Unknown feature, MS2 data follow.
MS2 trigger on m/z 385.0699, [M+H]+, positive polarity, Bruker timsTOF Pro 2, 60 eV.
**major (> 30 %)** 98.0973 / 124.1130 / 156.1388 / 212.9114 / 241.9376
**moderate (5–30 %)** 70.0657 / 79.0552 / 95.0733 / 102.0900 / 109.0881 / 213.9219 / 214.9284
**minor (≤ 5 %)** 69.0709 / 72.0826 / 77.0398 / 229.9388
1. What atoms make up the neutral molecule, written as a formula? C15H21BrN4OS
2. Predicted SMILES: COCCN1CCC(CNc2ncnc3cc(Br)sc23)CC1
